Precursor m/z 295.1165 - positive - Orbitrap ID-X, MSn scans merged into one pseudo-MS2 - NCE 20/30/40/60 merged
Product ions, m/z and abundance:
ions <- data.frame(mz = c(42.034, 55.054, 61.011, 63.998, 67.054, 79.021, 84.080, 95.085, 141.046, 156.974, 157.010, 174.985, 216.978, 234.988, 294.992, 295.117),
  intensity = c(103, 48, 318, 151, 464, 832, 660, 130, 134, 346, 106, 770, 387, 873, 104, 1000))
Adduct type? [M+H-H2O]+. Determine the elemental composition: C14H15F3N4O. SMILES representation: C1(C(N)CNC(=O)c2cccn3cc(C(F)(F)F)nc23)CC1.
